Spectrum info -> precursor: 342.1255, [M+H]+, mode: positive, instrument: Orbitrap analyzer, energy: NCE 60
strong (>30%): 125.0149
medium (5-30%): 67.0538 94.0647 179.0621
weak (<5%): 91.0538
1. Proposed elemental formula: C20H20ClNO2
2. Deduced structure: CC(=O)c1cccc(NC(=O)C2(c3ccc(Cl)cc3)CCCC2)c1
